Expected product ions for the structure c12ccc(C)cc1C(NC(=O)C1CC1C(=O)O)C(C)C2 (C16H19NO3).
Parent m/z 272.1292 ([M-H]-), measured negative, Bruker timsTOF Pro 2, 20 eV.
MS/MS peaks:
[272.130] 1.00 C16H18NO3-
[228.140] 0.72 C15H18NO-
[84.046] 0.37 C4H6NO-
[143.087] 0.10 C11H11-
CCS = 176.1
